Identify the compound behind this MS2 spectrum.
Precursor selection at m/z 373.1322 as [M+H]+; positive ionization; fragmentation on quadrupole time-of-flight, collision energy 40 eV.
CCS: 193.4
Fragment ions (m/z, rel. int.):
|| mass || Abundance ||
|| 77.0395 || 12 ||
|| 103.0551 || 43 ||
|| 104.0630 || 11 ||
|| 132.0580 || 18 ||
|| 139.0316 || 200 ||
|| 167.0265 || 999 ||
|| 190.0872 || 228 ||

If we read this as [M+H]+, the neutral should be 373.1322 - 1.0073 = 372.1249 Da.
10 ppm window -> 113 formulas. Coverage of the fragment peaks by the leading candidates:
C15H18F2N4O5 +1.1 ppm, 100%
C18H20N4O3S -1.8 ppm, 100%
C20H21ClN2O3 +2.3 ppm, 100%
On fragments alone C20H21ClN2O3 and C15H18F2N4O5 are a draw. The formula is C20H21ClN2O3 (+2.3 ppm, RDBE 11).
The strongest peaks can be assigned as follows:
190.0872 C11H12NO2+, loss of C9H10ClNO
167.0265 C9H8ClO+, loss of C11H14N2O2
139.0316 C8H8Cl+, loss of C12H14N2O3
103.0551 C8H7+, loss of C12H15ClN2O3
Spectrum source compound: O=C(NCc1cc(Cl)cc2c1OCC2)c1cc2c([nH]c1=O)CCCCC2, C20H21ClN2O3.
